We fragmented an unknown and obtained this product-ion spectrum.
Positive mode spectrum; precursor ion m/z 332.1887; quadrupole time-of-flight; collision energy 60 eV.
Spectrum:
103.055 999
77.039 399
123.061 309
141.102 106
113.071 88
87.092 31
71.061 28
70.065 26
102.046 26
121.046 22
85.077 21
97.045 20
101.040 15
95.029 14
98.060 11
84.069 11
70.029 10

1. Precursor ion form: [M+H]+
2. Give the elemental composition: C17H22FN5O
3. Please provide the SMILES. CC(c1ccccc1F)N1CCN(C(=O)CCn2cncn2)CC1
